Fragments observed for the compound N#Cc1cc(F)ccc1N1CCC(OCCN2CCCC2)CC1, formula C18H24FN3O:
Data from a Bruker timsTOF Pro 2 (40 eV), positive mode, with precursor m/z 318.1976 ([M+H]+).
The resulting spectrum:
ion 98.097: 1.00 C6H12N+ / ion 116.108: 0.08 C6H14NO+ / ion 147.036: 0.13 C8H4FN2+ / ion 149.052: 0.18 C8H6FN2+ / ion 175.068: 0.15 C10H8FN2+ / ion 185.064: 0.07 C12H8FN+ / ion 186.072: 0.26 C12H9FN+ / ion 203.099: 0.65 C12H12FN2+
CCS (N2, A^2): 172.5
